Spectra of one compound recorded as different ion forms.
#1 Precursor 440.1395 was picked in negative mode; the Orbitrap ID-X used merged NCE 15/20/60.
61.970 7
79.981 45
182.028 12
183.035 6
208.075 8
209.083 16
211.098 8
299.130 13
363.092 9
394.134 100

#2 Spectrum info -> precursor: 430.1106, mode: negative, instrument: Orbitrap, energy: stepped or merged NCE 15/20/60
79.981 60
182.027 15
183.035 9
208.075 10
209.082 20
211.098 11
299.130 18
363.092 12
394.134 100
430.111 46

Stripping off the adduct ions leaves 395.1413 from 440.1395 as [M+HCOO]-; 395.1412 from 430.1106 as [M+Cl]-.
- Neutral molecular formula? C20H21N5O2S
- Label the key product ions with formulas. from the [M+HCOO]- precursor, 394.134 C20H20N5O2S-, 299.130 C19H15N4-, 209.083 C12H9N4-, 182.028 C8H8NO2S-, 79.981 H2NO2S-
- Compound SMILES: CC(Nc1nc(-c2cccnc2)nc2c1CCC2)c1cccc(S(N)(=O)=O)c1
